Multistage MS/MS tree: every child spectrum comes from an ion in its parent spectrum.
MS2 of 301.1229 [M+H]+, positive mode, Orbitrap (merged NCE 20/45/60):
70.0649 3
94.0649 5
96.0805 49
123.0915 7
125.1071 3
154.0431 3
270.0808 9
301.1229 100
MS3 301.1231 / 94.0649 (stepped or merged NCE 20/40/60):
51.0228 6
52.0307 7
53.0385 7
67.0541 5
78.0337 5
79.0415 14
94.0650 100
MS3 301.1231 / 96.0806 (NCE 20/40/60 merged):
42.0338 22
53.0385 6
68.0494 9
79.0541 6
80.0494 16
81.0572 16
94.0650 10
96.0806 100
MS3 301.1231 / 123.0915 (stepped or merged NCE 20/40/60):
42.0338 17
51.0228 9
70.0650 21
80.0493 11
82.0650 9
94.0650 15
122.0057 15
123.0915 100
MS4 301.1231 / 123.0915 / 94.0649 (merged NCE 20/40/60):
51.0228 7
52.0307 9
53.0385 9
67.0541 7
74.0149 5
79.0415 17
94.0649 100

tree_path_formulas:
C14H17N6S+, minus C8H7N5S gives C6H10N+
Question: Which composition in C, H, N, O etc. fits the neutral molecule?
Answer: C14H16N6S
Question: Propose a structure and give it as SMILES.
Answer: CN1CCC(c2nnc3sc(-c4ccncc4)nn23)CC1
